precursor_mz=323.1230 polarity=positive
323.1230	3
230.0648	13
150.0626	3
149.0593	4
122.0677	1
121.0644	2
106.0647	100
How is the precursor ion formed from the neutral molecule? [M+H]+
Molecular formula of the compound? C14H13F3N6
Assigned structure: CN(CCc1ccncc1)c1ccc2nnc(C(F)(F)F)n2n1
Instrument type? Orbitrap ID-X
Which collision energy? NCE 30
